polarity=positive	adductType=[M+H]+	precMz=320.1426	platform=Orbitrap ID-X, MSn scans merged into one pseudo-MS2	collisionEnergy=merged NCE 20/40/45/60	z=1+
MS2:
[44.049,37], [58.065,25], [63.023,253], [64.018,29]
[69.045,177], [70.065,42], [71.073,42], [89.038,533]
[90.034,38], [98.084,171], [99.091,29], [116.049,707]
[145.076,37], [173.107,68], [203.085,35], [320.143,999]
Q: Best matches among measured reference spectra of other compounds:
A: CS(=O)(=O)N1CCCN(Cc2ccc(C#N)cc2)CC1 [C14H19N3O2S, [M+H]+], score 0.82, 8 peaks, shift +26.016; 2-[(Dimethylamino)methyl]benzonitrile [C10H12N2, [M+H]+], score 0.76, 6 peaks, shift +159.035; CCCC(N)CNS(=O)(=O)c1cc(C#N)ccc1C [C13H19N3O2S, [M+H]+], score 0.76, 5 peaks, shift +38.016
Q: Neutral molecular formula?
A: C16H21N3O2S
Q: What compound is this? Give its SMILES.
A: N#Cc1cccc(CN2CCCN(S(=O)(=O)C3CC3)CC2)c1
Q: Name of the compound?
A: 3-{[4-(cyclopropanesulfonyl)-1,4-diazepan-1-yl]methyl}benzonitrile
